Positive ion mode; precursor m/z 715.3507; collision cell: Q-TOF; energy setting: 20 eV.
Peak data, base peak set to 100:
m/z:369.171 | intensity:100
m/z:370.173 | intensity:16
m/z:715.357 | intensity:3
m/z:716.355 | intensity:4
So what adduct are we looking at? [2M+Na]+
Determine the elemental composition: C18H23FN4O2
Give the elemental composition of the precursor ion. C36H46F2N8NaO4+
